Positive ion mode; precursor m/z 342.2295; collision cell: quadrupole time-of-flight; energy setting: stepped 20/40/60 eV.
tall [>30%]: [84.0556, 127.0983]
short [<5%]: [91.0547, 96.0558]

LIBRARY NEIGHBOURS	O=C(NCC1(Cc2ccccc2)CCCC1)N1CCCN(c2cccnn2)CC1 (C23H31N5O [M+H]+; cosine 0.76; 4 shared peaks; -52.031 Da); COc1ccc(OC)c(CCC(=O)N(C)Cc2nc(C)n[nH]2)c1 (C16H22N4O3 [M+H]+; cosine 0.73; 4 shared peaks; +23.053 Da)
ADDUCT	[M+H]+
NEUTRAL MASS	341.2216
CANDIDATE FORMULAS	C16H28FN5O2 (-1.4 ppm), C19H27N5O (+1.9 ppm), C19H35NS2 (+3.3 ppm), C13H32ClN5O3 (+8.4 ppm); 18 CHNOPSFCl formulas within 10 ppm
FORMULA	C19H27N5O
PRECURSOR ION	C19H28N5O+
RDBE	9
GROUPS	urea; benzene ring
SMILES	CN(Cc1ncnn1C)C(=O)NCC1CCC(c2ccccc2)CC1
NAME	3-methyl-3-[(1-methyl-1H-1,2,4-triazol-5-yl)methyl]-1-[(4-phenylcyclohexyl)methyl]urea
